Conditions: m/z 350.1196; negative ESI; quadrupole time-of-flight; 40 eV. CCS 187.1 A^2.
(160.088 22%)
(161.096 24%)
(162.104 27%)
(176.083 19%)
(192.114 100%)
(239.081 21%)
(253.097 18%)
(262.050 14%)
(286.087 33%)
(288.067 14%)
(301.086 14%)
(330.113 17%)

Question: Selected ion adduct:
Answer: [M-H]-
Question: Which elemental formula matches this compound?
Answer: C16H19ClFN5O
Question: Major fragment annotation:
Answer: 330.113 C16H17ClN5O-; 286.087 C11H14ClFN5O-; 253.097 C13H11N5O-; 239.081 C12H9N5O-; 192.114 C10H14N3O-; 176.083 C9H10N3O-; 162.104 C9H12N3-; 160.088 C9H10N3-
Question: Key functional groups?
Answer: methoxy; pyridine; pyrrolidine; aryl fluoride; aryl chloride
Question: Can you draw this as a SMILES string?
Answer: COCc1n[nH]c(C2CN(c3ncc(Cl)cc3F)CC2C2CC2)n1
